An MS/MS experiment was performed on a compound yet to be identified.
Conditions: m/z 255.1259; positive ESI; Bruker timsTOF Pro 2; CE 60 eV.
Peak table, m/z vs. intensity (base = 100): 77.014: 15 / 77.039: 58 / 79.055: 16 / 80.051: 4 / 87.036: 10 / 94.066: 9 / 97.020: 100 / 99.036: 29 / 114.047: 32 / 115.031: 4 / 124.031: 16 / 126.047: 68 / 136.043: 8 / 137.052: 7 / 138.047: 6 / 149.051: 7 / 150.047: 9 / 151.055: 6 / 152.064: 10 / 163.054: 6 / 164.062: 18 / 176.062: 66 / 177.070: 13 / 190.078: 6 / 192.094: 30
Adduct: [M+H]+
Formula: C11H15FN4O2
Smiles: c1(N2CCCC(O)(CC(N)=O)C2)ncc(F)cn1
